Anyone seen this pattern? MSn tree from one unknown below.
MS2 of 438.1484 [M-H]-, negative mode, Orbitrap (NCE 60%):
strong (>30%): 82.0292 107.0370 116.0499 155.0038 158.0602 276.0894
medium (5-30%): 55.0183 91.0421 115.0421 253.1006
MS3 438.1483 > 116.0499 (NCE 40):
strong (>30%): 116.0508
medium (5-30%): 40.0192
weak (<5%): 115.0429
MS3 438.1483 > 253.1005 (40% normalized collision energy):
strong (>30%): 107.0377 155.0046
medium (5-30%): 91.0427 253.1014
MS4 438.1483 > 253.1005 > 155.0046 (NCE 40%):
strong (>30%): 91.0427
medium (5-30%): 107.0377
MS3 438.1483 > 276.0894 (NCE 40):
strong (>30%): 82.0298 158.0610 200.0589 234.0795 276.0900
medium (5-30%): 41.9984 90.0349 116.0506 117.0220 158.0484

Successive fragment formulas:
C23H24N3O4S- -(C15H18N2O4S)-> C8H6N-
C23H24N3O4S- -(C11H7NO2)-> C12H17N2O2S- -(C6H12N)-> C6H5NO2S-
C23H24N3O4S- -(C6H12NO2S)-> C17H12N2O2-
Formula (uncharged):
C23H25N3O4S
Can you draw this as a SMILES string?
c1ccccc1-c1noc(C)c1C(=O)Nc1ccc(S(=O)(=O)N2CCC(C)CC2)cc1
